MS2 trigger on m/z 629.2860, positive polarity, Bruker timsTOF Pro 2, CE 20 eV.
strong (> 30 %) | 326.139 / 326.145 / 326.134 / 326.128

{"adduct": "[2M+Na]+", "formula": "C15H18FN5O"}
